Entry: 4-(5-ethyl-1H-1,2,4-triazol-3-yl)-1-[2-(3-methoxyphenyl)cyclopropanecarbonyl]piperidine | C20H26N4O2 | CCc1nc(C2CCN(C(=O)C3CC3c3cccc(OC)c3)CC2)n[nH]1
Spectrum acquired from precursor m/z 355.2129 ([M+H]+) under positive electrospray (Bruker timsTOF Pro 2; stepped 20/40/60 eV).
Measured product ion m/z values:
>30%: 160.053 [C8H6N3O+]; 181.146 [C9H17N4+]; 355.214 [C20H27N4O2+] | 5-30%: 91.055 [C7H7+]; 115.055 [C9H7+]; 127.055 [C10H7+]; 131.050 [C9H7O+]; 132.058 [C7H6N3+]; 143.049 [C10H7O+]; 144.058 [C8H6N3+]; 147.081 [C10H11O+]; 157.066 [C11H9O+]; 164.119 [C9H14N3+]; 175.076 [C11H11O2+]; 179.130 [C9H15N4+]; 207.125 [C10H15N4O+]
